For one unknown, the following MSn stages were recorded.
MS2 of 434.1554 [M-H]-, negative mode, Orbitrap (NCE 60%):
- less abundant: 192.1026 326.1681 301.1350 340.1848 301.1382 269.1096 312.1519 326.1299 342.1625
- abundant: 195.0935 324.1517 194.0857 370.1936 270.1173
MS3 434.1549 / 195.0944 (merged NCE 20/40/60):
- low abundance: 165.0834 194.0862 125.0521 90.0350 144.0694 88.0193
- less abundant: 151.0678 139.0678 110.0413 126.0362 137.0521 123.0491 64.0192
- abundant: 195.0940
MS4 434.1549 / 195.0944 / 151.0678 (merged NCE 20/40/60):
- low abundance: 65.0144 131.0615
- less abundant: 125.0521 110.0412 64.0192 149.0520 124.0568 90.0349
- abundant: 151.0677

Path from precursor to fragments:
C21H25FN3O4S-, minus C11H13NO3S gives C10H12FN2O-, minus C2H4O gives C8H8FN2-
Elemental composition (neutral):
C21H26FN3O4S
Elucidated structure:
CCN(CC)C(=O)c1ccc(S(=O)(=O)Nc2cc(F)cc(N3CCOCC3)c2)cc1
